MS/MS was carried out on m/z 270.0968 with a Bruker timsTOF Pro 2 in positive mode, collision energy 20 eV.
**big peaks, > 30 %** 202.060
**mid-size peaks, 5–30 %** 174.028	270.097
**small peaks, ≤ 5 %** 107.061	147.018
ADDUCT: [M+H]+
FORMULA: C11H10F3N5
RDBE: 8
SMILES: FC(F)(F)c1ccnc(N2CC(n3cccn3)C2)n1
